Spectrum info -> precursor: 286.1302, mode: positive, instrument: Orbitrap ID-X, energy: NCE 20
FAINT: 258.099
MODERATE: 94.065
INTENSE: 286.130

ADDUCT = [M+H]+
FORMULA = C14H15N5O2
PRECURSOR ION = C14H16N5O2+
NEUTRAL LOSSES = C2H4 (ethylene) to 258.099
SMILES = CCn1ncc2ncn(Cc3ccn(C)c(=O)c3)c(=O)c21
